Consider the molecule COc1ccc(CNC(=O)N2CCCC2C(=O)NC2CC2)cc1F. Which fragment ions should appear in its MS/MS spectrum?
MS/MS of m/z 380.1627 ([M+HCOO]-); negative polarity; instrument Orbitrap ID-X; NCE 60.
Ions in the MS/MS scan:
m/z          intensidade  atribuição
--------------------------------------
41.998       3            CNO-
44.998       100
54.034       10           C3H4N-
96.045       2            C5H6NO-
110.061      2            C6H8NO-
125.071      7            C6H9N2O-
151.087      7            C8H11N2O-
153.103      65           C8H13N2O-
